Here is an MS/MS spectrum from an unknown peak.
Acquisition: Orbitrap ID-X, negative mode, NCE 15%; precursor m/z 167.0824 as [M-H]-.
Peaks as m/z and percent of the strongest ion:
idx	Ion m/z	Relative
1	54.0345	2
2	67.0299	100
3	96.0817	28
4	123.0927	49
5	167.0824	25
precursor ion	C8H11N2O2-
neutral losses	CO2 (carbon dioxide) to 123.0927
formula	C8H12N2O2
rdbe	4
smiles	CC(C)Cn1nccc1C(=O)O
name	1-ISOBUTYL-1H-PYRAZOLE-5-CARBOXYLIC ACID
